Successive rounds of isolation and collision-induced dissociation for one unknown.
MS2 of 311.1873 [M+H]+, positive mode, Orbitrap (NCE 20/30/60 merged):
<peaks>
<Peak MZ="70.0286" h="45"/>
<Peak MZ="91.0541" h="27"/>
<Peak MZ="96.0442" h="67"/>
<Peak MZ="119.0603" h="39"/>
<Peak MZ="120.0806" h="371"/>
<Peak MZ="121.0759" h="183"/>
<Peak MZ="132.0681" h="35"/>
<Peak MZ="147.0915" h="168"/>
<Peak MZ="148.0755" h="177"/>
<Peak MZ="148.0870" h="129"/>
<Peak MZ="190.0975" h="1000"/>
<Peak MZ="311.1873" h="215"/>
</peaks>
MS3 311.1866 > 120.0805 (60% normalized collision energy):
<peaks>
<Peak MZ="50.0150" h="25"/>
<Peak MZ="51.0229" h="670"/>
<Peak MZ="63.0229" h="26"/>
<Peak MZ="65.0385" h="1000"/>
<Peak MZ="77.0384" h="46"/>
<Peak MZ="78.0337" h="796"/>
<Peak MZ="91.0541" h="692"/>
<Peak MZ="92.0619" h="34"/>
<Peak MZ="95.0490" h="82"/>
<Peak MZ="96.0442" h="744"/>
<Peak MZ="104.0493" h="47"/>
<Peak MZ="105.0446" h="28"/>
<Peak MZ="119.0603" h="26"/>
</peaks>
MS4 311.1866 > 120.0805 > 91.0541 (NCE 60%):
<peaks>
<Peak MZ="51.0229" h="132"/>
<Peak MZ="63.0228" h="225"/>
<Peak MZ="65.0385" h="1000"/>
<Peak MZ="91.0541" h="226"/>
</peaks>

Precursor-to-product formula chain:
C18H23N4O+ -(C10H13N3O)-> C8H10N+ -(CH3N)-> C7H7+
Question: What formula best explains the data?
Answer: C18H22N4O
Question: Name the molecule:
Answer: N-methyl-N-(4-methylphenyl)-4-(pyridin-2-yl)piperazine-1-carboxamide
Question: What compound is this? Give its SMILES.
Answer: Cc1ccc(N(C)C(=O)N2CCN(c3ccccn3)CC2)cc1
